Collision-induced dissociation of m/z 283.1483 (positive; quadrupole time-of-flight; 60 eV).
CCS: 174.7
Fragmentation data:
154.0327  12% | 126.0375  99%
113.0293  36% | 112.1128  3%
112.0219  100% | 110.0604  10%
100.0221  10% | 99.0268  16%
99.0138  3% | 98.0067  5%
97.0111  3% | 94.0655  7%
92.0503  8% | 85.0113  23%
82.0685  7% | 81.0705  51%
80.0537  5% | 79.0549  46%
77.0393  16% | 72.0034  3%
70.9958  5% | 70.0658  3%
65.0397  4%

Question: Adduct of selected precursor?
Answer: [M+H]+
Question: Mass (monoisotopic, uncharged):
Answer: 282.1402
Question: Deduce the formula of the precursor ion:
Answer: C14H23N2O2S+
Question: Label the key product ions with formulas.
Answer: 154.0327 C7H8NOS+, 126.0375 C6H8NS+, 113.0293 C5H7NS+, 112.0219 C5H6NS+, 110.0604 C6H8NO+, 100.0221 C4H6NS+, 81.0705 C6H9+, 79.0549 C6H7+
Question: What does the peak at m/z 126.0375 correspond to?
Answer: C6H8NS+
Question: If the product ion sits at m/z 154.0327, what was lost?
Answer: C7H15NO
Question: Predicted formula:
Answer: C14H22N2O2S
Question: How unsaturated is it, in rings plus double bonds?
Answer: 5
Question: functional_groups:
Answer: amide; alcohol; thiazole
Question: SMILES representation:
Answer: Cc1ncsc1CCC(=O)N(C)C1CCC(O)CC1
